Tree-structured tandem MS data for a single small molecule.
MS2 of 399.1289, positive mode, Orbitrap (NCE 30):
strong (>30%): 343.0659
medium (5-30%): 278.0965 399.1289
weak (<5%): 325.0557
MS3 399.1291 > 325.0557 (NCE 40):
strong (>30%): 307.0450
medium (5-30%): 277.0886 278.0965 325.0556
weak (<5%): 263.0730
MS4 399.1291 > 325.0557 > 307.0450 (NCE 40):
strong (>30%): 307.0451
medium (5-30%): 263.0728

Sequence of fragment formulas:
C20H20FN4O2S+ -(C4H10O)-> C16H10FN4OS+ -(H2O)-> C16H8FN4S+
What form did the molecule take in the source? [M+H]+
Which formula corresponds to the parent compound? C20H19FN4O2S
Assigned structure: CC(C)(C)S(=O)(=O)c1ccc2nccc(Nc3n[nH]c4ccc(F)cc34)c2c1
